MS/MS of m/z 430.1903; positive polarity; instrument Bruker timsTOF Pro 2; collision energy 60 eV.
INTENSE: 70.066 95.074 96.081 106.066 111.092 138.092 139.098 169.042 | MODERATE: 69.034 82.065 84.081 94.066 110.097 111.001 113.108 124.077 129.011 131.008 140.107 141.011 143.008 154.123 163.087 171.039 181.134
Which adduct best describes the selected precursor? [M+H]+. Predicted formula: C23H28ClN3O3. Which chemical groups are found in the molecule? amide; tertiary amine; benzene ring; piperidine; aryl chloride. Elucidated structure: CC(C)(Oc1ccc(Cl)cc1)C(=O)NC1CCN(CC(=O)Nc2ccccc2)CC1.
